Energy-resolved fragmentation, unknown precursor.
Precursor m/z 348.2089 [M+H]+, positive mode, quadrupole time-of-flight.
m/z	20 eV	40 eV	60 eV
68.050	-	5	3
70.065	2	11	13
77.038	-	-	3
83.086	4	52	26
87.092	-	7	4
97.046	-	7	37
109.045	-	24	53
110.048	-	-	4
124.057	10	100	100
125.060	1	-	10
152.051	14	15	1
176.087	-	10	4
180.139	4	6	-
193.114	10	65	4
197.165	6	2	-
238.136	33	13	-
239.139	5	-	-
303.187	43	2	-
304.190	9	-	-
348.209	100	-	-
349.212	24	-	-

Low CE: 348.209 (C19H27FN3O2+) most intense. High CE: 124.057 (C7H7FN+) most intense.
1. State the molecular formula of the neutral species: C19H26FN3O2
2. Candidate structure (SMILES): NC(=O)C(NC1CCN(C(=O)C2CCCCC2)C1)c1ccc(F)cc1
